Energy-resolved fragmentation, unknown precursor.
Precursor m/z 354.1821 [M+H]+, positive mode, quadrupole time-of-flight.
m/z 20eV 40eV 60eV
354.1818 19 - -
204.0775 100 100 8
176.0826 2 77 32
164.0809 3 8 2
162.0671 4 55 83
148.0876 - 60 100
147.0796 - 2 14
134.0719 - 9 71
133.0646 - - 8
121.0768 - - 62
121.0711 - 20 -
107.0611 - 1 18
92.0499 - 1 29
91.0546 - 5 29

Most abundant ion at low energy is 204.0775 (C10H10N3O2+); at high energy it is 148.0876 (C8H10N3+).
Question: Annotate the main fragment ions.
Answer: 204.0775 C10H10N3O2+, 176.0826 C9H10N3O+, 162.0671 C8H8N3O+, 148.0876 C8H10N3+, 147.0796 C10H11O+, 134.0719 C7H8N3+, 121.0768 C7H9N2+, 107.0611 C6H7N2+
Question: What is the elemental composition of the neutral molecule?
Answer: C20H23N3O3
Question: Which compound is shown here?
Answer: 4-{2-[2-(butan-2-yl)phenoxy]acetyl}-8-methyl-1H,2H,3H,4H-pyrido[2,3-b]pyrazin-2-one
Question: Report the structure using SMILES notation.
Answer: CCC(C)c1ccccc1OCC(=O)N1CC(=O)Nc2c(C)ccnc21
